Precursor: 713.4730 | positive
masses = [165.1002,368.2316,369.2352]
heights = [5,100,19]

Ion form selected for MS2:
[2M+Na]+
Computed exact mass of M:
345.2416
What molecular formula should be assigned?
C20H31N3O2
Q: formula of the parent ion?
C40H62N6NaO4+
MS2 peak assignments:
368.2316 C20H31N3NaO2+; 165.1002 C7H14N2NaO+
Enter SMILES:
CCC(CC)C(NC(=O)N1CCCN(CC)C(=O)C1)c1ccccc1
Instrument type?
Bruker timsTOF Pro 2
CE:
60 eV
Collision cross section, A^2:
267.5
